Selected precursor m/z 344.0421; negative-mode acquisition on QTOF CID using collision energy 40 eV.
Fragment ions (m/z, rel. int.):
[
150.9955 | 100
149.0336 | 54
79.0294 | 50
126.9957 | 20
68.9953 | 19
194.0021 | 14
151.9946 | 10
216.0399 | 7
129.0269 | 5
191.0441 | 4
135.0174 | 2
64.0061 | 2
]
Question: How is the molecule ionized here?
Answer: [M-H]-
Question: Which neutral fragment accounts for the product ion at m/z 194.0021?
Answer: C5H5F3N2
Question: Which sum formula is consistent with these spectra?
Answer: C14H11ClF3N3O2
Question: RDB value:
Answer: 9
Question: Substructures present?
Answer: amide, benzene ring, pyrazole, trifluoromethyl, aryl chloride
Question: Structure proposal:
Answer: Cn1nc(C(F)(F)F)cc1C(=O)NC1COc2c(Cl)cccc21
